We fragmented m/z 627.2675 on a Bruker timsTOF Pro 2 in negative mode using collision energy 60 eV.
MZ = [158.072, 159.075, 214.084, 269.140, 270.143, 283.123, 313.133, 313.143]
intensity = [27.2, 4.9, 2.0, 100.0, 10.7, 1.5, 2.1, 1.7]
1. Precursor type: [2M-H]-
2. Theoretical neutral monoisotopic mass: 314.1379
3. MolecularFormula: C16H18N4O3
4. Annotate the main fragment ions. 269.140 C15H17N4O-; 158.072 C9H8N3-
5. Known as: 1-[4-(5-methyl-4H-1,2,4-triazol-3-yl)benzoyl]piperidine-3-carboxylic acid
6. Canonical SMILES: Cc1nnc(-c2ccc(C(=O)N3CCCC(C(=O)O)C3)cc2)[nH]1
